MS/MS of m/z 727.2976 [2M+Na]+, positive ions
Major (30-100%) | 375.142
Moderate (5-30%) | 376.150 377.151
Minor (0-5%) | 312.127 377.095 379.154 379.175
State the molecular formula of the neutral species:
C19H20N4O3
Identify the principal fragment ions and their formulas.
375.142 C19H20N4NaO3+
MS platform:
Bruker timsTOF Pro 2
Which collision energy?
stepped 20/40/60 eV
